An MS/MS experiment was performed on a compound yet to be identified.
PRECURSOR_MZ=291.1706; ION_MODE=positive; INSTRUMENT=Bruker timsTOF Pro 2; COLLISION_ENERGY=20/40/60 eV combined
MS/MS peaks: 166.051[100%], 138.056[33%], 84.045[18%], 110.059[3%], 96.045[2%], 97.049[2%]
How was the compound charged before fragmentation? [M+H]+
What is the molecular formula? C16H22N2O3
What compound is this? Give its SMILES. C1CC(CNC(=O)Cn2c(C)cc(O)cc2=O)(C2CC2)C1
